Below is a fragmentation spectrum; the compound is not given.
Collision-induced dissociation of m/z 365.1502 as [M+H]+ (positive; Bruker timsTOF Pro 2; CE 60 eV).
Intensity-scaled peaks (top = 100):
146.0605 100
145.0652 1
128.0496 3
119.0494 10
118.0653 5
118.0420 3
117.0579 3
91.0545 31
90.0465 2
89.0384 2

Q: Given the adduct [M+H]+, what is the neutral mass? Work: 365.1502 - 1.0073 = 364.1429 Da.
For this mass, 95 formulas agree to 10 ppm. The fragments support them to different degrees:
C14H20N8O2S -0.2 ppm, 100%
C18H21FN2O5 -1.4 ppm, 100%
C21H20N2O4 +1.7 ppm, 100%
C16H21ClN6O2 +4.0 ppm, 100%
Tied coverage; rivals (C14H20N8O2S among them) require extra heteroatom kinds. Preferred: C21H20N2O4, +1.7 ppm, RDBE 13.
Taking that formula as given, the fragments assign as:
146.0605 C9H8NO+, loss of C12H13NO3
119.0494 C8H7O+, loss of C13H14N2O3
118.0653 C8H8N+, loss of C13H13NO4
117.0579 C8H7N+, loss of C13H14NO4
91.0545 C7H7+, loss of C14H14N2O4; benzyl/tropylium
Substructures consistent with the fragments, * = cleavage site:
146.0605 *CN1Cc2ccccc2C1=O
119.0494 *Cc1ccccc1C(*)=O
Verdict: rac-(3R,4R)-1-[2-(1-oxo-2,3-dihydro-1H-isoindol-2-yl)acetyl]-4-phenylpyrrolidine-3-carboxylic acid, formula C21H20N2O4, SMILES O=C(O)C1CN(C(=O)CN2Cc3ccccc3C2=O)CC1c1ccccc1.
